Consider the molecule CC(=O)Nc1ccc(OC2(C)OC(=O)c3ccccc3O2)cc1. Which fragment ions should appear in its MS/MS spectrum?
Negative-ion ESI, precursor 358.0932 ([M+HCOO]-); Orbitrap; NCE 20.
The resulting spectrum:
{"moz": [44.998, 192.066, 270.077, 312.088],
 "relInt": [1.00, 0.75, 0.31, 0.17],
 "ion": ["CHO2-", "C10H10NO3-", "C15H12NO4-", "C17H14NO5-"]}
